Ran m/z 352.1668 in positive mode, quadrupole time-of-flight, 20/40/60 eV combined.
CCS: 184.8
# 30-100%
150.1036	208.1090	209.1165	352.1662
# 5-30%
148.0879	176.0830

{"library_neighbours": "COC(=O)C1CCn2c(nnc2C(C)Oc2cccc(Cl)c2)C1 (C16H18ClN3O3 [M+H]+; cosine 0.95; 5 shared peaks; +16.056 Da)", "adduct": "[M+H]+", "neutral_mass": "351.1583", "candidate_formulas": "C14H27Cl2N5O (+0.7 ppm), C13H27ClN5O2P (+1.2 ppm), C11H23FN7O3P (+3.2 ppm), C20H21N3O3 (+3.5 ppm), C12H25N5O5S (+5.4 ppm); 50 CHNOPSFCl formulas within 10 ppm", "formula": "C20H21N3O3", "groups": "ester, methoxy, benzene ring", "smiles": "COC(=O)C1CCc2nnc(C(C)Oc3ccc4ccccc4c3)n2C1"}
